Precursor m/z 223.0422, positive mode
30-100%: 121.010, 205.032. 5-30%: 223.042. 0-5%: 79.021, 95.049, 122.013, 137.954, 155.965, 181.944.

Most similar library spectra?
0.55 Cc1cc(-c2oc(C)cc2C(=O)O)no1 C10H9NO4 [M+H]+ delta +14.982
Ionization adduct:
[M+H]+
Candidate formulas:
C11H10O3S (-0.6 ppm), C9H4F2N4O (-1.8 ppm), C6H11ClN4OS (+3.2 ppm), C8H8F2O5 (+4.3 ppm), C11H8ClFN2 (-4.9 ppm); 9 CHNOPSFCl formulas within 5 ppm
Best-fit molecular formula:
C11H10O3S
Precursor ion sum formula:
C11H11O3S+
Assign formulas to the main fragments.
205.032 C11H9O2S+, 121.010 C7H5S+
What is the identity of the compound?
3-phenyl-5,6-dihydro-1,4-oxathiine-2-carboxylic acid
Please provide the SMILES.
O=C(O)C1=C(c2ccccc2)SCCO1
Instrument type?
Orbitrap ID-X
CE:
NCE 15/20/60 merged
